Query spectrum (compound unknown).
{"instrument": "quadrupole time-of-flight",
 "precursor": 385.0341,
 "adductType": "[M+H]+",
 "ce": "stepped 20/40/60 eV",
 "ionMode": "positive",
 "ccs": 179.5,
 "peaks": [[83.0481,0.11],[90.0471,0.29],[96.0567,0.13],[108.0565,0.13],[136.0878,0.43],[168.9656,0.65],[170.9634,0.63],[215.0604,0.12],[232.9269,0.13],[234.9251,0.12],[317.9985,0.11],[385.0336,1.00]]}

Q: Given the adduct [M+H]+, what is the neutral mass? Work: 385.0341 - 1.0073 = 384.0268 Da.
The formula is C14H17BrN4O2S (+3.3 ppm, RDBE 8).
Peak-by-peak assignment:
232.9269 C7H6BrO2S+, loss of C7H12N4
215.0604 C7H11N4O2S+, loss of C7H7Br
168.9656 C7H6Br+, loss of C7H12N4O2S
136.0878 C7H10N3+, loss of C7H8BrNO2S
108.0565 C5H6N3+, loss of C9H12BrNO2S
96.0567 C4H6N3+, loss of C10H12BrNO2S
90.0471 C7H6+, loss of C7H12BrN4O2S
Observed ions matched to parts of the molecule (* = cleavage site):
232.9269 *S(=O)(=O)c1ccc(Br)cc1C
215.0604 *S(=O)(=O)N1CCCCC1c1nc[nH]n1
168.9656 *c1ccc(Br)cc1C
136.0878 *CCCCC(*)c1nc[nH]n1
Name: 1-(4-bromo-2-methylbenzenesulfonyl)-2-(1H-1,2,4-triazol-3-yl)piperidine; Formula: C14H17BrN4O2S; SMILES: Cc1cc(Br)ccc1S(=O)(=O)N1CCCCC1c1nc[nH]n1
